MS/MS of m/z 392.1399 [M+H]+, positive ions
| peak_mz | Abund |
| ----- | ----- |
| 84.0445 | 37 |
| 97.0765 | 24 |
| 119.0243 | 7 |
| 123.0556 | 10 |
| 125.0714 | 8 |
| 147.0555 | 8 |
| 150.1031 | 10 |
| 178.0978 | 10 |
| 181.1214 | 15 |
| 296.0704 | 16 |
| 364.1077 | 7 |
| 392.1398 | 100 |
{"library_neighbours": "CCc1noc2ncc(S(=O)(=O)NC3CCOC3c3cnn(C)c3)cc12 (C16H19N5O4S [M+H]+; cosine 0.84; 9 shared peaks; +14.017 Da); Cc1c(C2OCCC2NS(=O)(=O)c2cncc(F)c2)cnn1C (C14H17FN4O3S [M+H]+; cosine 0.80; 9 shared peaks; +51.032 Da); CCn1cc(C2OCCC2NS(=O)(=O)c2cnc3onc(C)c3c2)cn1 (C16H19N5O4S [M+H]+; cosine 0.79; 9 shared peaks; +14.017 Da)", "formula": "C17H21N5O4S", "fragments": "296.0704 C12H14N3O4S+; 178.0978 C9H12N3O+; 150.1031 C8H12N3+; 147.0555 C8H7N2O+; 125.0714 C6H9N2O+; 123.0556 C6H7N2O+; 97.0765 C5H9N2+; 84.0445 C4H6NO+", "groups": "sulfonamide, pyridine, pyrazole", "smiles": "c1(S(=O)(=O)NC2CCOC2c2cnn(CC)c2)cnc2onc(CC)c2c1", "instrument": "Bruker timsTOF Pro 2", "collision_energy": "stepped 20/40/60 eV", "ccs": "196.8"}
